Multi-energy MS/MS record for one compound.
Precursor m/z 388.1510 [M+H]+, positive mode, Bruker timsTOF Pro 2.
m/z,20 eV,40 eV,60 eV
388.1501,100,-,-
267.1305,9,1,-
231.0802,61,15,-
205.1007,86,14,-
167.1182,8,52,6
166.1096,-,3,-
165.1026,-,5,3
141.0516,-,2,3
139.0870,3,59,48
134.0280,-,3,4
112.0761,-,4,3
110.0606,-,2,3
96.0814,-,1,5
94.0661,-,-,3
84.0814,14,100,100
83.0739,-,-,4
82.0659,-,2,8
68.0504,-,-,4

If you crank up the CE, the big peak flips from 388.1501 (C17H24F2N3O3S+) to 84.0814 (C5H10N+).
What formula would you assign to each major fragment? 205.1007 C8H17N2O2S+; 167.1182 C9H15N2O+; 139.0870 C7H11N2O+; 84.0814 C5H10N+. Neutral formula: C17H23F2N3O3S. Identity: N-[2-(2,5-difluorophenyl)ethyl]-3-(1,1-dioxo-1lambda6,2-thiazolidin-2-yl)piperidine-1-carboxamide. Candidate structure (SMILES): c1c(F)ccc(F)c1CCNC(=O)N1CCCC(N2CCCS2(=O)=O)C1.
